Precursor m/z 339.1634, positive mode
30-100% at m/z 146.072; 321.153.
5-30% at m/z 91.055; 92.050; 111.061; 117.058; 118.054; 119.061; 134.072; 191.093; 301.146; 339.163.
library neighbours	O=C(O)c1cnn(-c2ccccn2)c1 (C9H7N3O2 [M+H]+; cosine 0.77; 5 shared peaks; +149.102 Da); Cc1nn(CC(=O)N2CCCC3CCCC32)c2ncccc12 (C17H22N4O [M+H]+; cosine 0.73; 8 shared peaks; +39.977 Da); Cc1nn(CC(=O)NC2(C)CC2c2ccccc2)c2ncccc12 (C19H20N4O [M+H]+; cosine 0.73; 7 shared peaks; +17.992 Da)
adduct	[M+H]+
formula	C16H20F2N4O2
fragments	321.153 C16H19F2N4O+, 301.146 C16H18FN4O+, 134.072 C7H8N3+, 111.061 C7H8F+
neutral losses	H2O (water) to 321.153
smiles	Cc1nn(CC(=O)NCC2(O)CCC(F)(F)CC2)c2ncccc12
instrument	Bruker timsTOF Pro 2
collision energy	20/40/60 eV combined
ccs	182.4
